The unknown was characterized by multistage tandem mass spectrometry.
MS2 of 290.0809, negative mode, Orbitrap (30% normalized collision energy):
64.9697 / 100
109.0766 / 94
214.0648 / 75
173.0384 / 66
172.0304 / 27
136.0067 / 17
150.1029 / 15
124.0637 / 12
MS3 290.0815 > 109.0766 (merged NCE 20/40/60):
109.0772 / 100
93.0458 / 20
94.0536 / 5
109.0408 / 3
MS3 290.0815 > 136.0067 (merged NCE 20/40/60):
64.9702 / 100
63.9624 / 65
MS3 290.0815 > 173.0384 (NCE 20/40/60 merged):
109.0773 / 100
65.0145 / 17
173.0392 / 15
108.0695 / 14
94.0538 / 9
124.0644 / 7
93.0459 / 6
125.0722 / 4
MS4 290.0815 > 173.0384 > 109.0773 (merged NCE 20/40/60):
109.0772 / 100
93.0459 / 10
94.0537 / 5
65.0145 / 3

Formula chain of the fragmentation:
C10H16N3O5S- -(C4H7NO5S)-> C6H9N2-
C10H16N3O5S- -(C7H10N2O2)-> C3H6NO3S-
C10H16N3O5S- -(C4H7NO3)-> C6H9N2O2S- -(O2S)-> C6H9N2-
adduct: [M-H]-
formula: C10H17N3O5S
smiles: COCC(NS(=O)(=O)c1cnc(C(C)C)[nH]1)C(=O)O
